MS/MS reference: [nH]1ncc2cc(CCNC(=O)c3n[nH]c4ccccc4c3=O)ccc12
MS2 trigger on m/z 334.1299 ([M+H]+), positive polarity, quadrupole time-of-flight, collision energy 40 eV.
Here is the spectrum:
strong (>30%): 145.040 [C8H5N2O+] 145.077 [C9H9N2+]
medium (5-30%): 91.055 [C7H7+] 118.066 128.050 [C9H6N+] 162.103 [C9H12N3+] 173.035 [C9H5N2O2+]
weak (<5%): 90.034 117.045 [C7H5N2+] 117.058 119.063
CCS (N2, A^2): 176.7
